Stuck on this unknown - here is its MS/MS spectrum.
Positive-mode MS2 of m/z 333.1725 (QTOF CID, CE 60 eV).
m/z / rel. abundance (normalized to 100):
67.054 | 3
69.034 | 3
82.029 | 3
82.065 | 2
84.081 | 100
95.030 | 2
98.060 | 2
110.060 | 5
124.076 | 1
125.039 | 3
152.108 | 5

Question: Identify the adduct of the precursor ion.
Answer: [M+H]+
Question: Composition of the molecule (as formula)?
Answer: C17H21FN4O2
Question: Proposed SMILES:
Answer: O=C(CCCOc1cccc(F)c1)N1CCCC(n2cncn2)C1
